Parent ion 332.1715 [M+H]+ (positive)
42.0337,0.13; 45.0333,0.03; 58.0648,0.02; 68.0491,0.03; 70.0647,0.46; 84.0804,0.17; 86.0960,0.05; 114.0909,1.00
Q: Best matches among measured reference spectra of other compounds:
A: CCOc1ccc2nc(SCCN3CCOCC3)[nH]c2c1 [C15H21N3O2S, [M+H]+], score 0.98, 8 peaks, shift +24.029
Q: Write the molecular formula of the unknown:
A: C16H21N5O3
Q: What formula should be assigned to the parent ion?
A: C16H22N5O3+
Q: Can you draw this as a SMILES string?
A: N(C(=O)c1cc(C2CC2)on1)c1cnn(CCN2CCOCC2)c1
Q: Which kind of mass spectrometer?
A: Orbitrap ID-X
Q: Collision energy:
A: 60% (normalized)
